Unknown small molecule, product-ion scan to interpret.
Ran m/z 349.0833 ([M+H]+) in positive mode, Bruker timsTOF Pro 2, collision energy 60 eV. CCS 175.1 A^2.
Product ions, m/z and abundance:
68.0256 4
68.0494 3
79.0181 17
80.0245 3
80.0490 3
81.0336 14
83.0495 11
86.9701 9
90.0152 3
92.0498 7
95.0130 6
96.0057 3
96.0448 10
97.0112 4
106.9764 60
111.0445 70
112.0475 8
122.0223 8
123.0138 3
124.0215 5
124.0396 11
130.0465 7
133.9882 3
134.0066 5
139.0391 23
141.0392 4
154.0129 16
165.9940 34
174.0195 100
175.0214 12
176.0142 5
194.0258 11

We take [M+H]+, so the intact neutral weighs 349.0833 - 1.0073 = 348.0760 Da.
Mass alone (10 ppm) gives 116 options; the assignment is C14H15F3N2O3S, error +1.4 ppm, RDBE 7.
Major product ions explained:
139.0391 C7H7O3+, loss of C7H9F3N2S
124.0396 C6H6NO2+, loss of C8H10F3NOS
124.0215 C6H6NS+, loss of C8H10F3NO3
111.0445 C6H7O2+, loss of C8H9F3N2OS
96.0448 C5H6NO+, loss of C9H10F3NO2S
95.0130 C5H3O2+, loss of C9H13F3N2OS
83.0495 C5H7O+, loss of C9H9F3N2O2S
81.0336 C5H5O+, loss of C9H11F3N2O2S
79.0181 C5H3O+, loss of C9H13F3N2O2S
Assigned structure CCC(NC(=O)c1ccc(COC)o1)c1nc(C(F)(F)F)cs1; molecular formula C14H15F3N2O3S.
